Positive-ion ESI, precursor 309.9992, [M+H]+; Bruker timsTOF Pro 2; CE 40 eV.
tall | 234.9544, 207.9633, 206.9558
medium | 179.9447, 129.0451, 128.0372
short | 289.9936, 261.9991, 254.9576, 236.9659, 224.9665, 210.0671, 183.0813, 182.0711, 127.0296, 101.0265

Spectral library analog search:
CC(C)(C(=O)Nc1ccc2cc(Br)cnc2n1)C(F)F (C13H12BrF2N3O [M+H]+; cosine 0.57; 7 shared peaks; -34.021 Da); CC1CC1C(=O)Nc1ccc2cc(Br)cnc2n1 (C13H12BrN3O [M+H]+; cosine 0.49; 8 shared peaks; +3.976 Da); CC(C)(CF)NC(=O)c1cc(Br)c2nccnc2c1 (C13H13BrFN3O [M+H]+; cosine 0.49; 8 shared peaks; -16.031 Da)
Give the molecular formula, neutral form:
C12H9BrFN3O
Which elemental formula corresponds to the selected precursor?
C12H10BrFN3O+
Fragment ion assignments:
289.9936 C12H9BrN3O+, 207.9633 C8H5BrN2+, 129.0451 C8H5N2+, 128.0372 C8H4N2+
Degree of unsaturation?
9
Structural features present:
amide; benzene ring; aryl bromide
Annotated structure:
O=C(NC1CC1F)c1cc(Br)c2nccnc2c1
